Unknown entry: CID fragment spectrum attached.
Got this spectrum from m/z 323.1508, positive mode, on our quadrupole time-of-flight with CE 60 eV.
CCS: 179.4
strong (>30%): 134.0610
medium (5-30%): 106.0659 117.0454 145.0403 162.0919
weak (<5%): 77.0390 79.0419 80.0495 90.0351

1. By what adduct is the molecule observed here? [M+H]+
2. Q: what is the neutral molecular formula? C18H18N4O2
3. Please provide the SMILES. O=C(NC1CCCOC1c1ccncc1)c1cn2ccccc2n1
